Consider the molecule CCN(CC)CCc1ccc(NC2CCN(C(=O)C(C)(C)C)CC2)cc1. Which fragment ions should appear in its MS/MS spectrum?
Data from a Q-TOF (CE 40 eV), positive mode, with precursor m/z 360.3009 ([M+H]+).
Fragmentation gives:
120.0813/0.09 [C8H10N+];168.1391/0.07 [C10H18NO+];204.1393/0.03;287.2123/1.00 [C18H27N2O+]
Ion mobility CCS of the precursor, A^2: 182.5
